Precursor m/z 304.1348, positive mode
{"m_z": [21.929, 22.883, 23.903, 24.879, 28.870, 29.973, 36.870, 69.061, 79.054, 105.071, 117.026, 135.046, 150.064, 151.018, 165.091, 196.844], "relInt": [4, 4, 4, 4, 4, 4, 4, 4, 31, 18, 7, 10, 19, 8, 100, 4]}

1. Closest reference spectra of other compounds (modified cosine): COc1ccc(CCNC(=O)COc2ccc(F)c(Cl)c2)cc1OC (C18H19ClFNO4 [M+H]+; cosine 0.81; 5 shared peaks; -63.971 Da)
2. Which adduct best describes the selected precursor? [M+H]+
3. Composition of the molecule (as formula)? C17H18FNO3
4. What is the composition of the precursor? C17H19FNO3+
5. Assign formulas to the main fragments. 165.091 C10H13O2+, 79.054 C6H7+
6. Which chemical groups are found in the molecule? amide, methoxy, benzene ring, aryl fluoride
7. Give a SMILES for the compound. c1(C(C)NC(=O)c2ccccc2F)cc(OC)ccc1OC
8. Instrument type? Bruker timsTOF Pro 2
9. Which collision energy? stepped 20/40/60 eV
10. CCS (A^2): 245.3
